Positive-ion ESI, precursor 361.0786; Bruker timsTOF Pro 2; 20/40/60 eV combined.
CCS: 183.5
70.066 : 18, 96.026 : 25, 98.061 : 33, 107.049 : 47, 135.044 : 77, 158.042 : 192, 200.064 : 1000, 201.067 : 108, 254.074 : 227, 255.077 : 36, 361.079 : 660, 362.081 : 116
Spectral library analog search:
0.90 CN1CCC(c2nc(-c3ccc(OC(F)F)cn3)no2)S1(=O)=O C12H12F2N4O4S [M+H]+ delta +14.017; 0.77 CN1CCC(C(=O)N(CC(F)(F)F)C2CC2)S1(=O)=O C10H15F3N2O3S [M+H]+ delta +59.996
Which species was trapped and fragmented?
[M+H]+
Which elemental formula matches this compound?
C13H14F2N4O4S
In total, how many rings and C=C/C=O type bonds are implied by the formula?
8
Translate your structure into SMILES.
CN1CCC(c2nc(-c3ccc(OCC(F)F)cn3)no2)S1(=O)=O
Compound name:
5-{3-[5-(2,2-difluoroethoxy)pyridin-2-yl]-1,2,4-oxadiazol-5-yl}-2-methyl-1lambda6,2-thiazolidine-1,1-dione
